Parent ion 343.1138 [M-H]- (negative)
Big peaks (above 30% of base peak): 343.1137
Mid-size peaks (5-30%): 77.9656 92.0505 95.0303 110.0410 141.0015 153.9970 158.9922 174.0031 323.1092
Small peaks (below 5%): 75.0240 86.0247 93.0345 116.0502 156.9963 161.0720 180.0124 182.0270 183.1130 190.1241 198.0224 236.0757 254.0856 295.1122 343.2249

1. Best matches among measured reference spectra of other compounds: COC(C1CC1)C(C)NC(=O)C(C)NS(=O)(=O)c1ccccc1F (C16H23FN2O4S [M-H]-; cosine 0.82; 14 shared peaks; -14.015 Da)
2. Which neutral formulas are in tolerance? C15H21FN2O4S (+1.4 ppm), C11H26ClN4O2PS (+2.4 ppm), C13H29O4PS2 (-9.9 ppm); 80 CHNOPSFCl formulas within 10 ppm
3. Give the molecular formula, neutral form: C15H21FN2O4S
4. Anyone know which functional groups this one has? amide, alcohol, sulfonamide, benzene ring, aryl fluoride
5. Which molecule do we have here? (2S)-2-(2-fluorobenzenesulfonamido)-N-{2-[1-(hydroxymethyl)cyclopropyl]ethyl}propanamide
6. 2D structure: CC(NS(=O)(=O)c1ccccc1F)C(=O)NCCC1(CO)CC1
7. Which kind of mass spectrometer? Bruker timsTOF Pro 2
8. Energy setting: stepped 20/40/60 eV
9. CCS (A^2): 176.2
